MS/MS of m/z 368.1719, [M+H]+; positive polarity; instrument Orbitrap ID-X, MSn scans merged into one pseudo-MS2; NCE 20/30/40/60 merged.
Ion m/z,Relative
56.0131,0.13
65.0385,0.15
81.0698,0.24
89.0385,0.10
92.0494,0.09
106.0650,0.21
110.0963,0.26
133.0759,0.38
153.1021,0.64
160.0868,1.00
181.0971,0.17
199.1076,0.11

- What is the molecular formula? C19H21N5O3
- What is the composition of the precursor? C19H22N5O3+
- Which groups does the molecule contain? amide; imide; urea; benzene ring; pyrazole
- Proposed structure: O=C(CN1C(=O)NC2(CCCCC2)C1=O)Nc1cccc(-c2cn[nH]c2)c1
